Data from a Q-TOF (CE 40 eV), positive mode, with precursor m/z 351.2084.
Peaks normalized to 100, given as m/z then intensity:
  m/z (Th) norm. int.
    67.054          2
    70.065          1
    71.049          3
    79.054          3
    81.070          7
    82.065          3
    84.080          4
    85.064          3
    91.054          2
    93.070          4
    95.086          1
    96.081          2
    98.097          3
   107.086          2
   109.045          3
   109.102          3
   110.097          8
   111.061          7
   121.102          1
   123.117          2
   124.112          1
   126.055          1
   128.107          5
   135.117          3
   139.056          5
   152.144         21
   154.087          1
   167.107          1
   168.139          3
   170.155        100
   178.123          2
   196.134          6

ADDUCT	[M+H]+
FORMULA	C19H27FN2O3
FRAGMENTS	170.155 C10H20NO+, 152.144 C10H18N+, 111.061 C7H8F+, 110.097 C7H12N+, 81.070 C6H9+
DIAGNOSTIC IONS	84.080 = tetrahydropyridinium (piperidine type)
SMILES	C1(C2CCN(C(=O)NCc3ccc(CO)c(F)c3)CC2)CCCCO1
NAME	N-{[3-fluoro-4-(hydroxymethyl)phenyl]methyl}-4-(oxan-2-yl)piperidine-1-carboxamide
